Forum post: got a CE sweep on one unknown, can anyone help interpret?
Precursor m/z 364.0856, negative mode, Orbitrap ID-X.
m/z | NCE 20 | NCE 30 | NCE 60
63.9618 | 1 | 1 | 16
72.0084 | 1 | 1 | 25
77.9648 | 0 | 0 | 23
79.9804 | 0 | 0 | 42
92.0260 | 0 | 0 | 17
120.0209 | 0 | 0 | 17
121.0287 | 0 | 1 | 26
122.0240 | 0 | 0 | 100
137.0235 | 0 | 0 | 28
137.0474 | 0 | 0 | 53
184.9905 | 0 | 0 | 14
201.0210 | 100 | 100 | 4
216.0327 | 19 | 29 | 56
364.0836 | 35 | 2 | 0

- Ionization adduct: [M-H]-
- Which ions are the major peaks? 216.0327 C8H10NO4S-, 184.9905 C7H5O4S-, 121.0287 C7H5O2-, 120.0209 C7H4O2-, 92.0260 C6H4O-, 79.9804 H2NO2S-, 77.9648 NO2S-, 72.0084 C2H2NO2-
- Identify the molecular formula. C17H19NO6S
- Structure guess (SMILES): COc1ccc(OC)c(S(=O)(=O)NC(Cc2ccccc2)C(=O)O)c1
